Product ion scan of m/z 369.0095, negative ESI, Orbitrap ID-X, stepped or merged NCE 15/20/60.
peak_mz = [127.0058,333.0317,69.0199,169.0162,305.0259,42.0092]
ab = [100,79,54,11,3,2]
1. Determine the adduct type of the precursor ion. [M+Cl]-
2. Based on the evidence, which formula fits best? C13H11ClN6OS
3. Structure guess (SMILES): O=C(CC(c1ccsc1)n1cnnn1)Nc1ccc(Cl)cn1
